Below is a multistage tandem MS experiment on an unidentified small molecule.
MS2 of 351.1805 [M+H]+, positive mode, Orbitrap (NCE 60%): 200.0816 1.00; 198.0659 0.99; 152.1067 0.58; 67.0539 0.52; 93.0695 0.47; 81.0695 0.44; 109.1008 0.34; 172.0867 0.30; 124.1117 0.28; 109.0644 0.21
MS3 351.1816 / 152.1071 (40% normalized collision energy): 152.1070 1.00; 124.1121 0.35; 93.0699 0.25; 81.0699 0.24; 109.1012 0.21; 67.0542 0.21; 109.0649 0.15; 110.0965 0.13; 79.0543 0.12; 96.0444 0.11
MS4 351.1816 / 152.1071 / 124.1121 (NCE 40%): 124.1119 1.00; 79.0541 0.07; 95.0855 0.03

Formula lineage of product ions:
C20H23N4O2+, minus C11H9N3O gives C9H14NO+, minus CO gives C8H14N+
Which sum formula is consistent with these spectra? C20H22N4O2. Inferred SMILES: O=C(CC1CC2CCC(C1)N2)Nc1ccc2nc(-c3ccco3)[nH]c2c1.
